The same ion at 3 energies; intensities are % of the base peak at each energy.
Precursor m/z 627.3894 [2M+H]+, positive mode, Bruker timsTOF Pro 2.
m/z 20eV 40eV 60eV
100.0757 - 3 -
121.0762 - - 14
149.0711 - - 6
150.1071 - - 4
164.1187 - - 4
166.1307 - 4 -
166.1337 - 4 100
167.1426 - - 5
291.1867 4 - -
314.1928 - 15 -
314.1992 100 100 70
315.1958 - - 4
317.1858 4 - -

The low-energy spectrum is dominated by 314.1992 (C17H24N5O+), the high-energy spectrum by 166.1337 (C9H16N3+).
{"fragments": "314.1992 C17H24N5O+, 166.1337 C9H16N3+, 121.0762 C7H9N2+", "formula": "C17H23N5O", "smiles": "O=C(C1CCc2[nH]ncc2C1)N1CCC(Cc2ncc[nH]2)CC1"}
